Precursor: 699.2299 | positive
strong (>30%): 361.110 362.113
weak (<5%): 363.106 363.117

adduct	[2M+Na]+
neutral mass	338.1201
formula	C18H18N4OS
instrument	Bruker timsTOF Pro 2
collision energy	60 eV
ccs	267.9
